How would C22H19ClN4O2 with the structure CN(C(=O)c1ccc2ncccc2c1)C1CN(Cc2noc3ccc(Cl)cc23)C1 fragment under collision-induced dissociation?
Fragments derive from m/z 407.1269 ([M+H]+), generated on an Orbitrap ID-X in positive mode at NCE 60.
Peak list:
high [> 30 %]: 156.0441 [C10H6NO+], 254.1288 [C15H16N3O+]. mid [5–30 %]: 68.0493 [C4H6N+], 166.0055 [C8H5ClNO+], 169.0761 [C11H9N2+], 211.0866 [C13H11N2O+], 224.1183 [C14H14N3+], 225.1025 [C14H13N2O+]. low [≤ 5 %]: 70.0650 [C4H8N+], 128.0493 [C9H6N+], 146.0600, 222.1030 [C14H12N3+].
